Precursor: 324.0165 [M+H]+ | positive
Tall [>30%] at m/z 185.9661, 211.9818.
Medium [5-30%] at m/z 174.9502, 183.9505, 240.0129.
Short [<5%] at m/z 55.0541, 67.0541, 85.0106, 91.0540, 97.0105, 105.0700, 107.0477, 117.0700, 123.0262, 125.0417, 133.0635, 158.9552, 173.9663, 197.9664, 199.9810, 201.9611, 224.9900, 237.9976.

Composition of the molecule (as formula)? C13H14BrN3S. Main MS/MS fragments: 240.0129 C9H11BrN3+; 211.9818 C7H7BrN3+; 185.9661 C5H5BrN3+. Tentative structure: Brc1cnc(N2CCC(c3ccsc3)CC2)nc1. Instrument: Orbitrap ID-X. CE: 60% (normalized).
